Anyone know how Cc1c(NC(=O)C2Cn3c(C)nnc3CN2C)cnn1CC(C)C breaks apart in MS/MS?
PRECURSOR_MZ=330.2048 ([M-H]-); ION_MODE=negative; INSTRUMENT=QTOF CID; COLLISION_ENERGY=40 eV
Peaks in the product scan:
95.048 29
107.036 8 C4H3N4-
123.066 100 C5H7N4-
151.099 53 C7H11N4-
